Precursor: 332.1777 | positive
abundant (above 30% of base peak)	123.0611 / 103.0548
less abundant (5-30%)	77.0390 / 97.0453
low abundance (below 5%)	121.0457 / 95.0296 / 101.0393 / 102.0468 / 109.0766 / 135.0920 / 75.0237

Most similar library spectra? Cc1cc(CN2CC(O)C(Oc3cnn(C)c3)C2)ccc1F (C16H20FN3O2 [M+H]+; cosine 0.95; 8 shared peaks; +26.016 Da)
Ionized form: [M+H]+
What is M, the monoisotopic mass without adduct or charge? 331.1696
Molecular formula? C18H22FN3O2
Which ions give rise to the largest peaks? 123.0611 C8H8F+; 103.0548 C8H7+; 77.0390 C6H5+
Candidate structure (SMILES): Cc1ccc(F)cc1CN1CC(C(=O)O)C(c2cnn(C)c2C)C1
Which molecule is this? (3R,4S)-4-(1,5-dimethyl-1H-pyrazol-4-yl)-1-[(5-fluoro-2-methylphenyl)methyl]pyrrolidine-3-carboxylic acid
Instrument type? Bruker timsTOF Pro 2
Collision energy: 60 eV
CCS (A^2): 178.8
